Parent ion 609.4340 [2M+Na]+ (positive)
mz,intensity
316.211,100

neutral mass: 293.2216
formula: C15H27N5O
fragments: 316.211 C15H27N5NaO+
instrument: Bruker timsTOF Pro 2
collision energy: 20 eV
ccs: 254.7
